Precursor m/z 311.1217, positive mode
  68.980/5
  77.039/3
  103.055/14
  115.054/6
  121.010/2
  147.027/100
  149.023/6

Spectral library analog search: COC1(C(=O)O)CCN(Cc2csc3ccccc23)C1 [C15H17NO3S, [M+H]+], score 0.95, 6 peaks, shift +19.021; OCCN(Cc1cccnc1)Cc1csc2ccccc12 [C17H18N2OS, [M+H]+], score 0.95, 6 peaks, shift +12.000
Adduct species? [M+H]+
What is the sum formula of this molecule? C18H18N2OS
Rings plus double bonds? 11
Deduced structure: CN(Cc1ccc(C(N)=O)cc1)Cc1csc2ccccc12
Name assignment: 4-({[(1-benzothiophen-3-yl)methyl](methyl)amino}methyl)benzamide
MS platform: Bruker timsTOF Pro 2
CE: 60 eV
Collision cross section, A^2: 175.9
